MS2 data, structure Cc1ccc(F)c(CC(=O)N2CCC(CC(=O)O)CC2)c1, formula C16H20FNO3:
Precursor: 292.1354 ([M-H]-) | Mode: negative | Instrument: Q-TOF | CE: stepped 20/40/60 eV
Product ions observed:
**big peaks, above 30% of base peak** 142.087 [C7H12NO2-] 292.136 [C16H19FNO3-]
**mid-size peaks, 5-30%** 123.061 [C8H8F-] 149.041 [C9H6FO-]
Collision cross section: 169.6
